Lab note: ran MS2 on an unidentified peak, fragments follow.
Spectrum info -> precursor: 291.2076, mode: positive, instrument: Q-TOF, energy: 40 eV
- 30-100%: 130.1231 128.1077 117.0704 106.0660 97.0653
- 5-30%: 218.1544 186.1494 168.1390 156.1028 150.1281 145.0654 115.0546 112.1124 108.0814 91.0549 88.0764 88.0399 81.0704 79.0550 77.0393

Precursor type [M+H]+; M(neutral) = 291.2076 - 1.0073 = 290.2003 Da.
Accurate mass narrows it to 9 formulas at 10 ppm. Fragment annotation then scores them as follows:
C14H27FN2O3 -0.9 ppm, 59%
C15H31O3P -2.6 ppm, 23%
C17H26N2O2 +3.1 ppm, 100%
C10H23FN8O +8.4 ppm, 56%
C14H30N2O2S -8.5 ppm, 59%
The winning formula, C17H26N2O2, shows a +3.1 ppm deviation and RDBE 6.
Fragments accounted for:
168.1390 C10H18NO+, loss of C7H9NO
156.1028 C8H14NO2+, loss of C9H13N
130.1231 C7H16NO+, loss of C10H11NO
128.1077 C7H14NO+, loss of C10H13NO
117.0704 C9H9+, loss of C8H18N2O2
106.0660 C7H8N+, loss of C10H19NO2
97.0653 C6H9O+, loss of C11H18N2O
Bond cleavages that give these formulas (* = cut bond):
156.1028 *C(=O)N(C)CC1CCCCO1
130.1231 *N(C)CC1CCCCO1
128.1077 *N(C)CC1CCCCO1
117.0704 *C(C)C(*)c1ccccc1
The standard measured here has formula C17H26N2O2 and structure CC(C(=O)N(C)CC1CCCCO1)C(N)c1ccccc1.
